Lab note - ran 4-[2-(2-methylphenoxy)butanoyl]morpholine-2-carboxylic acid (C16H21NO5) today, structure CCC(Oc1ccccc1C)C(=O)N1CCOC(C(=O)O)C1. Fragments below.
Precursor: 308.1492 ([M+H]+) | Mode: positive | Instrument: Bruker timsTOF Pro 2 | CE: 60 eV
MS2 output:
Strong (>30%): 86.0610 [C4H8NO+], 91.0555 [C7H7+], 121.0656 [C8H9O+]
Medium (5-30%): 77.0396 [C6H5+], 79.0553 [C6H7+], 107.0500 [C7H7O+], 132.0662 [C5H10NO3+]
Weak (<5%): 84.0455 [C4H6NO+], 93.0710 [C7H9+], 98.0611 [C5H8NO+], 109.0652 [C7H9O+], 115.0549 [C9H7+], 130.0508 [C5H8NO3+], 140.0714 [C7H10NO2+]
